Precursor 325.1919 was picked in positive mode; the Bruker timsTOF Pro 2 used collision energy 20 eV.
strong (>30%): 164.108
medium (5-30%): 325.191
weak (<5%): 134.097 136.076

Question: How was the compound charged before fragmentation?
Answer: [M+H]+
Question: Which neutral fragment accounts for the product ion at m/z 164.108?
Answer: C10H11NO
Question: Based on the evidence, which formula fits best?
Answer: C20H24N2O2
Question: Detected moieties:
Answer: amide, aniline nitrogen, benzene ring
Question: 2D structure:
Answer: CCOc1ccccc1NC(C)C(=O)N1CCc2ccccc2C1
